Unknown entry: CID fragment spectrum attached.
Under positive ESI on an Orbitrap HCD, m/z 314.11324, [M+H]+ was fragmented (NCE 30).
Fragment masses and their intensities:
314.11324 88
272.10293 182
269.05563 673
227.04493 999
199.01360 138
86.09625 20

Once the [M+H]+ adduct is accounted for, M = 314.11324 - 1.0073 = 313.1060 Da.
Taking C14H17F2N3OS from the 23 candidates at 5 ppm (-0.2 ppm error, RDBE 7).
What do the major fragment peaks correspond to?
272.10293 C12H16F2N3S+, loss of ketene (C2H2O)
269.05563 C12H11F2N2OS+, loss of dimethylamine or ethylamine (C2H7N)
227.04493 C10H9F2N2S+, loss of C4H9NO
199.01360 C8H5F2N2S+, loss of C6H13NO
Proposed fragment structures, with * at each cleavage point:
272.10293 *N(CCCN(C)C)c1nc2c(F)cc(F)cc2s1
269.05563 *CCCN(C(C)=O)c1nc2c(F)cc(F)cc2s1
227.04493 *CCCN(*)c1nc2c(F)cc(F)cc2s1
199.01360 *CN(*)c1nc2c(F)cc(F)cc2s1
Formula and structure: C14H17F2N3OS; CC(=O)N(CCCN(C)C)c1nc2c(F)cc(F)cc2s1
